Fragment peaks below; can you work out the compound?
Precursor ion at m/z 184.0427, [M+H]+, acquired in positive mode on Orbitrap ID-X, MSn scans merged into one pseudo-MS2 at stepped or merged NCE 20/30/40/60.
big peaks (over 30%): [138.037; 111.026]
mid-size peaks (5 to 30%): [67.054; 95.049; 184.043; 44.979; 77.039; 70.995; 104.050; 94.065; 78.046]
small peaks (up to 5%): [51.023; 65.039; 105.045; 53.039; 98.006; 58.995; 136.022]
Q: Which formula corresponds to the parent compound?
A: C8H9NO2S
Q: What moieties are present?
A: carboxylic acid; thiazole
Q: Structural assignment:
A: C(=O)(O)C1CCCc2scnc21
